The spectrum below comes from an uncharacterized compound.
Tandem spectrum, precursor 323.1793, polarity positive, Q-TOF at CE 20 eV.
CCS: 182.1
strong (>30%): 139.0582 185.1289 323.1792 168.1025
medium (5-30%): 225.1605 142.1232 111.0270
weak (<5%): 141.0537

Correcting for [M+H]+, the parent compound comes out at 323.1793 - 1.0073 = 322.1720 Da.
Filtering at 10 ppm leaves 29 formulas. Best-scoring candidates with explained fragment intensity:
C10H26N8S2 -0.5 ppm, 91%
C17H26N2O2S +1.6 ppm, 98%
C14H27FN2O3S -1.9 ppm, 98%
C10H23FN8OS +6.4 ppm, 98%
Rather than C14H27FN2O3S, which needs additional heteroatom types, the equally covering C17H26N2O2S is selected (+1.6 ppm, RDBE 6).
What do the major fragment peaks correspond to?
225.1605 C12H21N2O2+, loss of C5H6S
185.1289 C9H17N2O2+, loss of C8H10S
168.1025 C9H14NO2+, loss of C8H13NS
142.1232 C8H16NO+, loss of C9H11NOS
139.0582 C8H11S+, loss of C9H16N2O2
111.0270 C6H7S+, loss of C11H20N2O2
These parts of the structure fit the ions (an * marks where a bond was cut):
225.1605 *C(CC)NC(=O)N1CCC2(CCCOC2)C1
185.1289 *NC(=O)N1CCC2(CCCOC2)C1
168.1025 *C(=O)N1CCC2(CCCOC2)C1
142.1232 *N1CCC2(CCCOC2)C1
Record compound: N-[1-(5-methylthiophen-3-yl)propyl]-7-oxa-2-azaspiro[4.5]decane-2-carboxamide [C17H26N2O2S] CCC(NC(=O)N1CCC2(CCCOC2)C1)c1csc(C)c1
